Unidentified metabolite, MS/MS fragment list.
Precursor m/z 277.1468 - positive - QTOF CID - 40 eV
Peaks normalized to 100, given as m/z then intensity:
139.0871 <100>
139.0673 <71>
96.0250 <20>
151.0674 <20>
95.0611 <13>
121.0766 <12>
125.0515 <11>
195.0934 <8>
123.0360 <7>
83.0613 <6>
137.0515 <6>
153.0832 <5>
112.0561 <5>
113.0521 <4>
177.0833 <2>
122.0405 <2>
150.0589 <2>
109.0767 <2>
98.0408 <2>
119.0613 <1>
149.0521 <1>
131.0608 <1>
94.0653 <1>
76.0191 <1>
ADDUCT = [M+H]+
FORMULA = C14H17FN4O
SMILES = Cc1cnn(CC2CN(c3ccc(F)cn3)CCO2)c1
